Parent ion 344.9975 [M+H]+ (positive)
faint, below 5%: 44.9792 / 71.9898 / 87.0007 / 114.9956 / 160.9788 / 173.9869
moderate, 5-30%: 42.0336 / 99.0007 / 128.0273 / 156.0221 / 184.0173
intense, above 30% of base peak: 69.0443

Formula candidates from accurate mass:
C12H10Cl2N4O2S (+0.2 ppm), C17H9ClO4S (-2.3 ppm), C7H13Cl2F3N4S2 (-2.5 ppm), C8H11ClFN4O4PS (-2.6 ppm), C10H14ClO7PS (+4.6 ppm); 65 CHNOPSFCl formulas within 5 ppm
What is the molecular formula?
C12H10Cl2N4O2S
Calculated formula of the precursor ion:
C12H11Cl2N4O2S+
Proposed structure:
Cc1n[nH]c(SCC(=O)Nc2c(Cl)cccc2Cl)nc1=O
Which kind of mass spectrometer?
Orbitrap ID-X
Energy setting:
60% (normalized)
